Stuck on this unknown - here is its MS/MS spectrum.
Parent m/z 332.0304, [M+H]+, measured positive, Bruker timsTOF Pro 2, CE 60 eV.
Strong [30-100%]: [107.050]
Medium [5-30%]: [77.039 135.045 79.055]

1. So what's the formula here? C14H9ClF3NO3
2. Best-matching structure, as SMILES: O=C(O)c1ccc(Cn2cc(C(F)(F)F)cc(Cl)c2=O)cc1
3. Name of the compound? 4-{[3-chloro-2-oxo-5-(trifluoromethyl)-1,2-dihydropyridin-1-yl]methyl}benzoic acid
